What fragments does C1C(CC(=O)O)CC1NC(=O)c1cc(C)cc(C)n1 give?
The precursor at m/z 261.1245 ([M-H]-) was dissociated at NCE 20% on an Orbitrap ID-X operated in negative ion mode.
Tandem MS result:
149.072 23 "C8H9N2O-"; 175.087 11 "C10H11N2O-"; 217.135 8 "C13H17N2O-"; 261.124 100 "C14H17N2O3-"
